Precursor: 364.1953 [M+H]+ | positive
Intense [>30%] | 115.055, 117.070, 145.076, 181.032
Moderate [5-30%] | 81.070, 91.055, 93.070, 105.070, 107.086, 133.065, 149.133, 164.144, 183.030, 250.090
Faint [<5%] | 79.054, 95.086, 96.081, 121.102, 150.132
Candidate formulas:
C20H29NO3S (+3.3 ppm), C16H29NO8 (-3.6 ppm), C15H27F2N5OS (-6.6 ppm); 38 CHNOPSFCl formulas within 10 ppm
Chemical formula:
C20H29NO3S
Product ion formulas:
181.032 C9H9O2S+, 164.144 C11H18N+, 117.070 C9H9+, 115.055 C9H7+, 91.055 C7H7+
Give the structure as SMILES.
CC1CCC(O)C(C2CCCN2S(=O)(=O)c2ccc(C3CC3)cc2)C1
Which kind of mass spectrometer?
Bruker timsTOF Pro 2
Collision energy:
40 eV
Collision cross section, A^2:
186.2
